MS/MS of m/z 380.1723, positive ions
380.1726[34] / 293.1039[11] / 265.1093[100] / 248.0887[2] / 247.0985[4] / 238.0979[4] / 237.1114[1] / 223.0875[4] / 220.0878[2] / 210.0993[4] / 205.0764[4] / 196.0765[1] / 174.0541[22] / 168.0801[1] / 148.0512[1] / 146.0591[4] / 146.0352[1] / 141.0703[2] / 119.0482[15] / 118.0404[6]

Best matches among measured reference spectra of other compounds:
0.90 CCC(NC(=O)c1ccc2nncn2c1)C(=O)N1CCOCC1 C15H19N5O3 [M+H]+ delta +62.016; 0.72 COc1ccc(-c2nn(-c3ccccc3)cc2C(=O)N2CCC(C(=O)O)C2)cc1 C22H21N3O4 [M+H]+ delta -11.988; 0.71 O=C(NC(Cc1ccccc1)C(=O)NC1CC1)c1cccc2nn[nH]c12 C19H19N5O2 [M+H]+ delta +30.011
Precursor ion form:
[M+H]+
Candidate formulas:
C20H21N5O3 (+1.5 ppm), C15H22ClN9O (+3.8 ppm), C15H21F4N5O2 (+5.0 ppm), C17H31ClNO4P (-7.6 ppm); 79 CHNOPSFCl formulas within 10 ppm
Give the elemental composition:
C20H21N5O3
Main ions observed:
293.1039 C16H13N4O2+, 265.1093 C15H13N4O+, 247.0985 C15H11N4+, 174.0541 C10H8NO2+, 118.0404 C6H4N3+
Which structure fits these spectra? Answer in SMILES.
C1COCCN1C(=O)C(Cc1ccccc1)NC(=O)c1ccc2nncn2c1
Instrument:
Bruker timsTOF Pro 2
Energy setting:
stepped 20/40/60 eV
CCS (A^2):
198.0
